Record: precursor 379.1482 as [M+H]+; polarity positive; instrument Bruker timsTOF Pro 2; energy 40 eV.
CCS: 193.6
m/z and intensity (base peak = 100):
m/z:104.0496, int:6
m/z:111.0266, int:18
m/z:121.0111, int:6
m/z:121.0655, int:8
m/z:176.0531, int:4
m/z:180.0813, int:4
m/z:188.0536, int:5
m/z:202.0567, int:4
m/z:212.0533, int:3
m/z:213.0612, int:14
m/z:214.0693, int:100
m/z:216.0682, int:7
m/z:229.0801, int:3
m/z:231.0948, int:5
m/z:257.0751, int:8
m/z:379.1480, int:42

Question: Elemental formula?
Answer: C22H22N2O2S
Question: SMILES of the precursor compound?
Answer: COc1cccc(CC(=O)NC2CCCc3nc(-c4ccccc4)sc32)c1
